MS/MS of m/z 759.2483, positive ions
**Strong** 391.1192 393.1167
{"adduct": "[2M+Na]+", "neutral_mass": "368.1292", "formula": "C21H21ClN2O2", "instrument": "Bruker timsTOF Pro 2", "collision_energy": "20 eV", "ccs": "276.8"}
